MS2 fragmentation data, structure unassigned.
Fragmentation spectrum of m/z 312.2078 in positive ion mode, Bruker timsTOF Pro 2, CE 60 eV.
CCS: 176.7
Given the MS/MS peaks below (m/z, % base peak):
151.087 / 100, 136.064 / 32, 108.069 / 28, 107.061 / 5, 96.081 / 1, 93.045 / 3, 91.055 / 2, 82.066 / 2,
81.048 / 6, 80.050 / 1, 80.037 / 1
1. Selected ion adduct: [M+H]+
2. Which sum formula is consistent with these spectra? C19H25N3O
3. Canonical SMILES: CC(C)c1cc(C(=O)N2CCCC2Cc2ccccc2)nn1C
